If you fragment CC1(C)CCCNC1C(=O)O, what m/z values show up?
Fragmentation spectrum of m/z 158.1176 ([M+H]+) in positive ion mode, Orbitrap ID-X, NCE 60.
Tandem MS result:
-----
"55.0540","12" (C4H7+)
"67.0539","14" (C5H7+)
"82.0648","12" (C5H8N+)
"84.0804","81" (C5H10N+)
"96.0804","32" (C6H10N+)
"97.0882","48" (C6H11N+)
"112.1117","100" (C7H14N+)
-----
